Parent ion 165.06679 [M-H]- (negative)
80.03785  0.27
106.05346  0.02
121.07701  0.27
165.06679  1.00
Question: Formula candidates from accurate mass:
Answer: C8H10N2O2 (-1.0 ppm)
Question: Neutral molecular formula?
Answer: C8H10N2O2
Question: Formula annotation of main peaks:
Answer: 121.07701 C7H9N2-; 80.03785 C4H4N2-
Question: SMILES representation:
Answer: O=C(O)C1CCn2ccnc2C1
Question: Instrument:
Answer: Orbitrap ID-X, MSn scans merged into one pseudo-MS2
Question: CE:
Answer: NCE 20/30/40/60 merged
